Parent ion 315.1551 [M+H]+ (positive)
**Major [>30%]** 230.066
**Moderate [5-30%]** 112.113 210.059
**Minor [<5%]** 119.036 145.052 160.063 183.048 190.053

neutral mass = 314.1467
formula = C13H17F3N6
fragments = 230.066 C8H7F3N5+; 210.059 C8H6F2N5+; 112.113 C7H14N+
neutral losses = C5H11N (piperidine) to 230.066
rdbe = 7
smiles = FC(F)(F)c1nc(NCCN2CCCCC2)c2nc[nH]c2n1
name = N-[2-(piperidin-1-yl)ethyl]-2-(trifluoromethyl)-9H-purin-6-amine
instrument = Bruker timsTOF Pro 2
collision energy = 40 eV
ccs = 164.8
